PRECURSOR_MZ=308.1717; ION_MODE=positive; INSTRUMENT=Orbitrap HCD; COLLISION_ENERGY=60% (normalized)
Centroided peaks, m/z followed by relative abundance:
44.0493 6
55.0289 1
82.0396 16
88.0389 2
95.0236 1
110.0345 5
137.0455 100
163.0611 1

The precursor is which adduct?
[M+H]+
Q: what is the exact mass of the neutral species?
307.1644
Give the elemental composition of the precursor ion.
C14H22N5O3+
Can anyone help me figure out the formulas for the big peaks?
137.0455 C5H5N4O+; 44.0493 C2H6N+
Annotation, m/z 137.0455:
C5H5N4O+
Neutral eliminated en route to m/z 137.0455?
C9H17NO2
Which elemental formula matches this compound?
C14H21N5O3
Degrees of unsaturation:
7
What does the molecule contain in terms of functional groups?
carbamate
Please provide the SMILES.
CC(C)CC(C)OC(=O)NC(C)c1nnc2c(=O)[nH]ccn12
